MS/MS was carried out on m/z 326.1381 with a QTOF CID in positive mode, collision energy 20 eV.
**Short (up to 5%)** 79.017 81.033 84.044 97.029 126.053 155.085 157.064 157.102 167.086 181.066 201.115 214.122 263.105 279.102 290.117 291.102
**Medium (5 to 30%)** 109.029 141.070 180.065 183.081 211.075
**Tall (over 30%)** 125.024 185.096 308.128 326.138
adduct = [M+H]+
formula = C19H19NO4
smiles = O=C(O)c1ccc(CNC(=O)C2CC23CCCc2ccccc23)o1
